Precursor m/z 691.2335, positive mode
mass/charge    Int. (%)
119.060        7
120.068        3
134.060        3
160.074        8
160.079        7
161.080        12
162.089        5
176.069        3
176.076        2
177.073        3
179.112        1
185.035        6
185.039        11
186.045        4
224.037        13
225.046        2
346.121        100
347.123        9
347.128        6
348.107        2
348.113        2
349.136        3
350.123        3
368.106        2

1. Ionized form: [2M+H]+
2. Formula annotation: C17H19N3O3S
3. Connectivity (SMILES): CC(=O)N1CCc2cc(S(=O)(=O)NCCc3ccccn3)ccc21
4. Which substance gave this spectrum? 1-acetyl-N-[2-(pyridin-2-yl)ethyl]-2,3-dihydro-1H-indole-5-sulfonamide
5. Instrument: Bruker timsTOF Pro 2
6. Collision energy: stepped 20/40/60 eV
